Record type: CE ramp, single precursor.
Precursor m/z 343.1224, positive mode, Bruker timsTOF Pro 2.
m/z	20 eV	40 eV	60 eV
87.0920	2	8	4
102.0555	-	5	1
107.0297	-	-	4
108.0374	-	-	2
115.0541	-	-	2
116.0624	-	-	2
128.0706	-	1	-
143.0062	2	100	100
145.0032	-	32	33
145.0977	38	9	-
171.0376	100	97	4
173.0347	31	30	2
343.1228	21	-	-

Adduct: [M+H]+
Fragments: 171.0376 C9H9ClF+, 145.0977 C6H13N2O2+
Formula: C16H20ClFN2O3
Smiles: CC(C)(C(=O)N1CCN(C(=O)CO)CC1)c1ccc(Cl)cc1F
Name: 2-(4-chloro-2-fluorophenyl)-1-[4-(2-hydroxyacetyl)piperazin-1-yl]-2-methylpropan-1-one
